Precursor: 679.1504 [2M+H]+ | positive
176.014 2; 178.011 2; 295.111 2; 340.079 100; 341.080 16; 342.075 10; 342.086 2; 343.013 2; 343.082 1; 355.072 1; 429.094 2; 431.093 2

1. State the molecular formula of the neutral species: C14H17N3O3S2
2. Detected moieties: amide; sulfonamide; benzene ring; pyrrolidine
3. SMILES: C(=O)(c1nsc2ccc(C)cc12)N1CCC(CS(N)(=O)=O)C1
4. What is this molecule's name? [1-(5-methyl-1,2-benzothiazole-3-carbonyl)pyrrolidin-3-yl]methanesulfonamide
5. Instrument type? Bruker timsTOF Pro 2
6. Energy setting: 40 eV
7. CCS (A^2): 238.4
